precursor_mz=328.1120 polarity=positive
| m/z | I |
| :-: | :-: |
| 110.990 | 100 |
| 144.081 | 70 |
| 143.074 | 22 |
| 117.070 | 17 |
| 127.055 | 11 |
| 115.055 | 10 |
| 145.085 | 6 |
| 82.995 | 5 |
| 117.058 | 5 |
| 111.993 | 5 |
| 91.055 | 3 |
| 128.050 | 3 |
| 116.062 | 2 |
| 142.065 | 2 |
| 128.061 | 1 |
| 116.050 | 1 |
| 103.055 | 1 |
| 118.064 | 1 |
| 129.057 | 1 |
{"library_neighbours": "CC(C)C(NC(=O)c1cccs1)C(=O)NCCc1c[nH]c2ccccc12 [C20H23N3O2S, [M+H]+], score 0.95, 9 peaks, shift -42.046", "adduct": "[M+H]+", "formula": "C17H17N3O2S", "fragments": "144.081 C10H10N+; 143.074 C10H9N+; 127.055 C10H7+; 117.058 C8H7N+; 115.055 C9H7+; 110.990 C5H3OS+; 82.995 C4H3S+", "groups": "amide, benzene ring, indole, thiophene", "smiles": "O=C(CNC(=O)c1cccs1)NCCc1c[nH]c2ccccc12", "name": "N-[2-(1H-indol-3-yl)ethyl]-2-[(thiophen-2-yl)formamido]acetamide", "instrument": "Bruker timsTOF Pro 2", "collision_energy": "60 eV", "ccs": "168.0"}
